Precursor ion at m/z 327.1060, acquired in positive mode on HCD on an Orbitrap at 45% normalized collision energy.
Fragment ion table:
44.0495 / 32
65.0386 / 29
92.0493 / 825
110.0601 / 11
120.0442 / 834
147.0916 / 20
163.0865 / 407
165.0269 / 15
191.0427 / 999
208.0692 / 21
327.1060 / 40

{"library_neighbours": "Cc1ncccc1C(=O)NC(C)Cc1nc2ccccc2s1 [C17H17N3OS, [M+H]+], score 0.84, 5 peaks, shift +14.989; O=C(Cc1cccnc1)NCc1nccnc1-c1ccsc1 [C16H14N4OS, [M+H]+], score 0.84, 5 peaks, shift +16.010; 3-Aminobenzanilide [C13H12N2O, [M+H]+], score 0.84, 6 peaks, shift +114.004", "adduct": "[M+H]+", "formula": "C14H13F3N4O2", "groups": "amide; pyridine; trifluoromethyl", "smiles": "O=C(Cc1cccnc1)NCCn1nc(C(F)(F)F)ccc1=O"}
